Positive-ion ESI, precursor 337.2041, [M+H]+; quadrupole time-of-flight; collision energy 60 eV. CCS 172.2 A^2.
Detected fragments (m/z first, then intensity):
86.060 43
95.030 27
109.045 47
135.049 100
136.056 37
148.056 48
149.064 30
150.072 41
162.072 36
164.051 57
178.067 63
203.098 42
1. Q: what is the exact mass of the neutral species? 336.1962
2. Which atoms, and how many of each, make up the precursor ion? C17H26FN4O2+
3. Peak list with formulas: 203.098 C12H12FN2+, 178.067 C10H9FNO+, 164.051 C9H7FNO+, 150.072 C9H9FN+, 148.056 C9H7FN+, 135.049 C8H6FN+, 109.045 C7H6F+, 86.060 C4H8NO+
4. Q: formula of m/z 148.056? C9H7FN+
5. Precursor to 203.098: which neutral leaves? C5H14N2O2
6. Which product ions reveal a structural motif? 109.045 = fluorobenzyl
7. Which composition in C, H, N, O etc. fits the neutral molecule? C17H25FN4O2
8. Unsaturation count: 7
9. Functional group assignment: amide; tertiary amine; aniline nitrogen; benzene ring; piperazine; aryl fluoride
10. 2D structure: c1(C(=O)N(CC(N)=O)C(C)C)cc(F)ccc1N1CCN(C)CC1
